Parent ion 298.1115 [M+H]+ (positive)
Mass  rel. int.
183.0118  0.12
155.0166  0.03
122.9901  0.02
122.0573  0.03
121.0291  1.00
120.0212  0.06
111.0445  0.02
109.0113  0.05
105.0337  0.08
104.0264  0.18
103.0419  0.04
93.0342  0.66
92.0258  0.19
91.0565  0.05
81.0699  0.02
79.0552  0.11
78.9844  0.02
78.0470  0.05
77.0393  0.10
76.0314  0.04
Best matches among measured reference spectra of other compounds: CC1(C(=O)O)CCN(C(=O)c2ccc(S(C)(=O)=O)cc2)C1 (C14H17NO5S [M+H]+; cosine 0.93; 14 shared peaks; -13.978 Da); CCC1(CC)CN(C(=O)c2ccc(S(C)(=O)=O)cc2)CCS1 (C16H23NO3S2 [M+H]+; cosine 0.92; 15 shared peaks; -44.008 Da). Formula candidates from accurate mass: C14H19NO4S (+2.5 ppm), C17H16ClN3 (+3.2 ppm), C15H12FN5O (+5.5 ppm), C18H11N5 (+9.4 ppm), C10H12F5N5 (+9.9 ppm); 30 CHNOPSFCl formulas within 10 ppm. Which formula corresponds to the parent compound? C14H19NO4S. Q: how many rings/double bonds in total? 6. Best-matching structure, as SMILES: CC1OCCC1(C)NC(=O)c1ccc(S(C)(=O)=O)cc1. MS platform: Bruker timsTOF Pro 2. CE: 60 eV. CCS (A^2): 173.1.
